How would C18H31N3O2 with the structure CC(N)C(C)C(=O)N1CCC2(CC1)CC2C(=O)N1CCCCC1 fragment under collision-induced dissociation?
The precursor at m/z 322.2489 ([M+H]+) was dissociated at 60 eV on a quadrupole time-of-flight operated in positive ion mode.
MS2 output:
(138.0918,32)
(112.0763,26)
(110.0971,20)
(109.0653,40)
(93.0706,15)
(91.0550,15)
(86.0971,100)
(84.0818,10)
(81.0706,35)
(79.0550,16)
(77.0395,14)
(69.0706,10)
Ion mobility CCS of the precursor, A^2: 178.4
